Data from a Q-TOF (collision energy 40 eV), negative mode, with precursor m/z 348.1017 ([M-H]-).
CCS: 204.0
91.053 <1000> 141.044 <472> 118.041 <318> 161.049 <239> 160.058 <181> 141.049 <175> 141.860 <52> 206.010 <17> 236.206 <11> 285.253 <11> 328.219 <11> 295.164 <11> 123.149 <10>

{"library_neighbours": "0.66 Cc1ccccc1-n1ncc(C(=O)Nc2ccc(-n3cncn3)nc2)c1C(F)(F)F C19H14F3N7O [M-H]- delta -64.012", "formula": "C17H12FN7O", "fragments": "141.044 C9H5N2-", "rdbe": "15", "smiles": "O=C(Nc1ccc(-n2cncn2)nc1)c1cnn(-c2ccccc2F)c1", "name": "1-(2-fluorophenyl)-N-[6-(1H-1,2,4-triazol-1-yl)pyridin-3-yl]-1H-pyrazole-4-carboxamide"}
